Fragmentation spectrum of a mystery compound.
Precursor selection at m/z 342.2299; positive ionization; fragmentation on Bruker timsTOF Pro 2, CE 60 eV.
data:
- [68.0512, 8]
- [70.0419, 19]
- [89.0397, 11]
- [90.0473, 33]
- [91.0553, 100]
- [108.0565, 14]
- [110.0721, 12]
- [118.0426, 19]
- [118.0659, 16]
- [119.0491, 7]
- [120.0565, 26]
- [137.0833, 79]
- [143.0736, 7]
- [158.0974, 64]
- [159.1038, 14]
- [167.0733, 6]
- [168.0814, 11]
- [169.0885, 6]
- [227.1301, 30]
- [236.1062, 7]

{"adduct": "[M+H]+", "formula": "C19H27N5O", "smiles": "CCN(Cc1ccc(C(=O)N2CCC(c3nnc[nH]3)C2)cc1)C(C)C"}
